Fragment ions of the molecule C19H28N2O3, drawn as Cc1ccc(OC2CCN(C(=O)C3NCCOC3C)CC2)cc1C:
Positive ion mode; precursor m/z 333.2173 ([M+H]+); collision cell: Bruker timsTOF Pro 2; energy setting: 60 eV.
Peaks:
Mz = [80.051, 82.064, 84.081, 100.077]
I = [11, 17, 25, 100]
CCS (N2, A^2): 258.9
